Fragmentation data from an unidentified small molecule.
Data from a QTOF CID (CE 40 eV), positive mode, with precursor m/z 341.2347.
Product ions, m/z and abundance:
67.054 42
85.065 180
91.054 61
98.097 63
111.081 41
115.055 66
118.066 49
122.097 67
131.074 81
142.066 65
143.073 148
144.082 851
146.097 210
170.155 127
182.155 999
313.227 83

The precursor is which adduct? [M+H]+
Monoisotopic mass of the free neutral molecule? 340.2263
Best-matching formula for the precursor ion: C20H29N4O+
Write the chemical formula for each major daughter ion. 182.155 C11H20NO+; 170.155 C10H20NO+; 85.065 C5H9O+
Ion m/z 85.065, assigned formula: C5H9O+
Assign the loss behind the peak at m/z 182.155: C9H9N3
Give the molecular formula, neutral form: C20H28N4O
Compute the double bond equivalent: 9
Substructure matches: tertiary amine, benzene ring, piperidine
Putative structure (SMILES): Cc1ccccc1-n1cc(CN2CCCC(C3CCCCO3)C2)nn1
Give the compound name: 1-{[1-(2-methylphenyl)-1H-1,2,3-triazol-4-yl]methyl}-3-(oxan-2-yl)piperidine
